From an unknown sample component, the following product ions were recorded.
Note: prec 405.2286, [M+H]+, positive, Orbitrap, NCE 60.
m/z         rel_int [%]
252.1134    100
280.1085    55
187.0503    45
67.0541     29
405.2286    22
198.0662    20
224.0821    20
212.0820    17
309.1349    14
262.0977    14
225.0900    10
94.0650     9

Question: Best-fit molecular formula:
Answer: C24H28N4O2
Question: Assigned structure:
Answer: c1nc(N2CCCC(C(=O)NCCC3=CCCCC3)C2)c2oc3ccccc3c2n1
